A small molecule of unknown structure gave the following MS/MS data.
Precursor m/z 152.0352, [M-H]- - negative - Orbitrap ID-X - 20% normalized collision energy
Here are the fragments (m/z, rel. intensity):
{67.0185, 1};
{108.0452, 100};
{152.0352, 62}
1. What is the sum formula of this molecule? C7H7NO3
2. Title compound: 4-Aminosalicylic acid
3. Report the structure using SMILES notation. Nc1ccc(C(=O)O)c(O)c1
